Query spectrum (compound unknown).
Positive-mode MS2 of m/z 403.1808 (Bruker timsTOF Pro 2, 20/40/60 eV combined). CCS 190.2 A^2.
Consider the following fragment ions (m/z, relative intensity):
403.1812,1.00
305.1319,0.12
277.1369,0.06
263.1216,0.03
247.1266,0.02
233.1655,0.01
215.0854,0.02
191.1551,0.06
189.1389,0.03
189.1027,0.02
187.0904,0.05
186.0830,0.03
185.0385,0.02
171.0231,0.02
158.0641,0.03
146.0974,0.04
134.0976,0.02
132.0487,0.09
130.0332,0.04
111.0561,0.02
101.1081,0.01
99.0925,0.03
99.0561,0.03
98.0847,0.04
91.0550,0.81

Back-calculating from [M+H]+, 403.1808 - 1.0073 yields a neutral mass of 402.1735 Da.
A 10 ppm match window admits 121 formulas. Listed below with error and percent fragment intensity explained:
C17H27FN4O4S -0.5 ppm, 100%
C13H26N10OS2 +0.7 ppm, 100%
C18H31N2O4PS -1.7 ppm, 100%
C18H20F2N8O +1.8 ppm, 100%
C20H26N4O3S +2.4 ppm, 100%
C20H26N4O3S or C13H26N10OS2? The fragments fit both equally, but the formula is C20H26N4O3S (+2.4 ppm, RDBE 10).
Assign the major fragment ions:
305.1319 C16H21N2O2S+, loss of C4H6N2O
277.1369 C15H21N2OS+, loss of C5H6N2O2
191.1551 C12H19N2+, loss of C8H8N2O3S
187.0904 C8H15N2OS+, loss of C12H12N2O2
146.0974 C10H12N+, loss of C10H15N3O3S
132.0487 C5H10NOS+, loss of C15H17N3O2
130.0332 C5H8NOS+, loss of C15H19N3O2
98.0847 C5H10N2+, loss of C15H17N2O3S
91.0550 C7H7+, loss of C13H20N4O3S; benzyl/tropylium
Substructures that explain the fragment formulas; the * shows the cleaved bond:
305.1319 *C(=O)CSCC(=O)N1CCCN(Cc2ccccc2)CC1
277.1369 *CSCC(=O)N1CCCN(Cc2ccccc2)CC1
191.1551 *N1CCCN(Cc2ccccc2)CC1
98.0847 *N1CCCN(*)CC1
The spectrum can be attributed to 2-{[2-(4-benzyl-1,4-diazepan-1-yl)-2-oxoethyl]sulfanyl}-N-(5-methyl-1,2-oxazol-3-yl)acetamide, C20H26N4O3S, Cc1cc(NC(=O)CSCC(=O)N2CCCN(Cc3ccccc3)CC2)no1.
